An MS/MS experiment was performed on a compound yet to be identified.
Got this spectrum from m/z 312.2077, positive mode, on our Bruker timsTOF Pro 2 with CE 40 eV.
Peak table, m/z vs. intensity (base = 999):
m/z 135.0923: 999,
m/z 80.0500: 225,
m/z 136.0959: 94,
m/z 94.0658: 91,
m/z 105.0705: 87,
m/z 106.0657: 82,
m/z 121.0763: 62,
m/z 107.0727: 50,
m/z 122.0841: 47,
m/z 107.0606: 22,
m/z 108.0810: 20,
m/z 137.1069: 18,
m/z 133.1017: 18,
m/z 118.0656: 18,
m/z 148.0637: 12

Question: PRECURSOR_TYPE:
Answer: [M+H]+
Question: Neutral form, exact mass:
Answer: 311.1998
Question: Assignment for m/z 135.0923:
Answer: C8H11N2+
Question: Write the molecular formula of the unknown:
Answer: C19H25N3O
Question: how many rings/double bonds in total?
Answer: 9
Question: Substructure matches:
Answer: urea; benzene ring; pyridine
Question: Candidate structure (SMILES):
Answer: Cc1cccc(C(C)CNC(=O)N(C)C(C)c2ccncc2)c1
Question: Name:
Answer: 3-methyl-1-[2-(3-methylphenyl)propyl]-3-[1-(pyridin-4-yl)ethyl]urea
